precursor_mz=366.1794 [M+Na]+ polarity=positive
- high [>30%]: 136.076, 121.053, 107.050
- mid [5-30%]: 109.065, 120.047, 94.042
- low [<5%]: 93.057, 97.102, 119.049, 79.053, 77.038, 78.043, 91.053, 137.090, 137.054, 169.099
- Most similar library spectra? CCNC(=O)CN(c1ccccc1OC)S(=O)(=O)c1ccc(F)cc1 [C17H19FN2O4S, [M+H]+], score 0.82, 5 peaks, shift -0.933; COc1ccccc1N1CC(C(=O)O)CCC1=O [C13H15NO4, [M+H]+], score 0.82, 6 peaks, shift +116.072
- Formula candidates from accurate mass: C19H25N3O3 (+1.7 ppm), C17H27F2N3S (+2.3 ppm), C9H26FN9O2S (-3.6 ppm), C12H22FN9O2 (+6.2 ppm), C12H30FN5OS2 (+7.6 ppm); 38 CHNOPSFCl formulas within 10 ppm
- Which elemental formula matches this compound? C19H25N3O3
- Annotate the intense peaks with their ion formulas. 136.076 C8H10NO+; 109.065 C7H9O+; 107.050 C7H7O+
- Moieties: amide; methoxy; benzene ring
- Structure, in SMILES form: COc1ccccc1C(NC(=O)CC1CCCCC1)c1noc(C)n1
- MS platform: Bruker timsTOF Pro 2
- CE: 60 eV
- CCS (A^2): 192.7
